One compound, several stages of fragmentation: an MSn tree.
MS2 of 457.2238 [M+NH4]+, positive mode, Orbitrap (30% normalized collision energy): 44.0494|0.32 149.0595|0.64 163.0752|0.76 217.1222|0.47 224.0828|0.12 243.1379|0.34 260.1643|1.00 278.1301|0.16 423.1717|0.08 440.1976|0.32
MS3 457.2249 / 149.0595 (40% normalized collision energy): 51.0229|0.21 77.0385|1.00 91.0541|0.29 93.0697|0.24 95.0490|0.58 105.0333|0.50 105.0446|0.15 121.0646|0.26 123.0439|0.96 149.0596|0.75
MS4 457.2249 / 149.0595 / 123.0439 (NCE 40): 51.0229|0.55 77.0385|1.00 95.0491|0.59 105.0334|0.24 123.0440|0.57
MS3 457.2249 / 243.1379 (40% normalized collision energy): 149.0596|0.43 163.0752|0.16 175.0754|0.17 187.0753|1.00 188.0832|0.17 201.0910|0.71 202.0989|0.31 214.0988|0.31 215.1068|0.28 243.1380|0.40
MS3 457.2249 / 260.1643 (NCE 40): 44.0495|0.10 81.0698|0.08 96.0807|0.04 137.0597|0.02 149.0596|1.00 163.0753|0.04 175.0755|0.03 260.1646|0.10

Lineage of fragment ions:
C24H30FN4O4+, minus C15H21FN4O2 gives C9H9O2+, minus C2H2 gives C7H7O2+
C24H30FN4O4+, minus C8H11FN4O2 gives C16H19O2+
C24H30FN4O4+, minus C8H8FN3O2 gives C16H22NO2+
1. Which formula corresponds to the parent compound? C24H26FN3O4
2. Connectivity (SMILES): CC1c2cc3c(cc2C2(CCCC2)CN1C(=O)Nc1ccc(F)c(C(N)=O)c1)OCCO3
